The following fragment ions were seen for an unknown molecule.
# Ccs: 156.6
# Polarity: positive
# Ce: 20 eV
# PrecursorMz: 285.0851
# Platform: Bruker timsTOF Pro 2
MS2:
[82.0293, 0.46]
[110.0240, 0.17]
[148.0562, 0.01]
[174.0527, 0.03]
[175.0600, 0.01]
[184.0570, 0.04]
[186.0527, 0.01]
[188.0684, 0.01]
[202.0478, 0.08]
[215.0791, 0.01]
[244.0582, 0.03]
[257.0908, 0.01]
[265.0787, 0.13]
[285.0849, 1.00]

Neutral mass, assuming [M+H]+: 285.0851 - 1.0073 = 284.0778 Da.
Accurate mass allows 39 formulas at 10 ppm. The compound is C13H11F3N2O2 (+2.0 ppm, 8 rings plus double bonds).
What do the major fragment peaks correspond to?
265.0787 C13H11F2N2O2+, loss of hydrogen fluoride (FH)
202.0478 C9H7F3NO+, loss of C4H5NO
184.0570 C9H8F2NO+, loss of C4H4FNO
110.0240 C5H4NO2+, loss of C8H8F3N
82.0293 C4H4NO+, loss of C9H8F3NO
Fragment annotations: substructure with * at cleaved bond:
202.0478 *C(=O)N(CC(F)F)c1ccc(F)cc1
110.0240 *C(=O)c1cc(C)no1
82.0293 *c1cc(C)no1
The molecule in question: N-(2,2-difluoroethyl)-N-(4-fluorophenyl)-3-methyl-1,2-oxazole-5-carboxamide (C13H11F3N2O2), SMILES Cc1cc(C(=O)N(CC(F)F)c2ccc(F)cc2)on1.
